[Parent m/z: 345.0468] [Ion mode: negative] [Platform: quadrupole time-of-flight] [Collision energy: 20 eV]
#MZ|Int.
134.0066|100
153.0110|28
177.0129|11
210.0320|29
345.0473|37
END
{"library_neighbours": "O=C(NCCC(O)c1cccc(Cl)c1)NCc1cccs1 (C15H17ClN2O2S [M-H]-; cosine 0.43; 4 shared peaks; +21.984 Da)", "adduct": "[M-H]-", "candidate_formulas": "C17H15ClN2O2S (-0.6 ppm), C13H13F3N4S2 (+2.0 ppm), C10H11F5N4O2S (+5.2 ppm), C10H20ClN2O5PS (+6.3 ppm), C11H15Cl2F3N4O (-9.9 ppm); 124 CHNOPSFCl formulas within 10 ppm", "formula": "C17H15ClN2O2S", "groups": "amide, alcohol, benzene ring, aryl chloride", "smiles": "O=C(NCC(CO)c1ccc(Cl)cc1)c1snc2ccccc12"}
